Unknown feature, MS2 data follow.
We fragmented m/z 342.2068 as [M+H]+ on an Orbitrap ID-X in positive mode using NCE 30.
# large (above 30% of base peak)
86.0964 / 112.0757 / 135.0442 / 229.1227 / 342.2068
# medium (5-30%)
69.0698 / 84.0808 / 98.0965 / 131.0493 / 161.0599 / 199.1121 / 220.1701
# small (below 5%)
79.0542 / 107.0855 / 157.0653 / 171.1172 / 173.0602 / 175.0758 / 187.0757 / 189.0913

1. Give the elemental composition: C21H27NO3
2. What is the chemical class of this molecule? Organoheterocyclic compounds > Benzodioxoles
3. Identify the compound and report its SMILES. O=C(C=CCCCCC=Cc1ccc2c(c1)OCO2)N1CCCCC1
4. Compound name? Pipernonaline
5. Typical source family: Piperaceae
